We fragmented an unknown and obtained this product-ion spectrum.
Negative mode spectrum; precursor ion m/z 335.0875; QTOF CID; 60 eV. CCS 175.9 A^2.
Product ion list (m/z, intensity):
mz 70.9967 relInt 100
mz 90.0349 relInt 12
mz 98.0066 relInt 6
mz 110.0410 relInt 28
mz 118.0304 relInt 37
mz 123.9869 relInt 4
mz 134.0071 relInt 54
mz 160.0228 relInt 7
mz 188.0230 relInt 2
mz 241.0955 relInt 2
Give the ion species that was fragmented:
[M-H]-
Write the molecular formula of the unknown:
C16H17FN2O3S
Proposed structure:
CC(C)(C)c1nc(CC(=O)Nc2cc(C(=O)O)ccc2F)cs1
